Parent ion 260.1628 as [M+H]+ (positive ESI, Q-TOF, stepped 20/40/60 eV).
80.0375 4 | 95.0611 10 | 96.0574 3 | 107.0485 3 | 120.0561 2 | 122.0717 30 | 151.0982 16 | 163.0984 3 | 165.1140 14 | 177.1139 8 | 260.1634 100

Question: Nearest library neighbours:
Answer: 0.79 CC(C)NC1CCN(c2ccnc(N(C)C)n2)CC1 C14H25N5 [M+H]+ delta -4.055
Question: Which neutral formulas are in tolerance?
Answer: C11H21F4NO (-1.6 ppm), C12H17N7 (+3.8 ppm), C6H19F2N7O2 (-5.0 ppm), C11H21N3O4 (+8.9 ppm), C9H21N7S (-9.2 ppm); 9 CHNOPSFCl formulas within 10 ppm
Question: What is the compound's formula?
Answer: C12H17N7
Question: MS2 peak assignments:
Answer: 177.1139 C9H13N4+, 165.1140 C8H13N4+, 151.0982 C7H11N4+, 122.0717 C6H8N3+, 95.0611 C5H7N2+
Question: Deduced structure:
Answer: Cc1nc2n(n1)CCN(c1ccnc(N(C)C)n1)C2
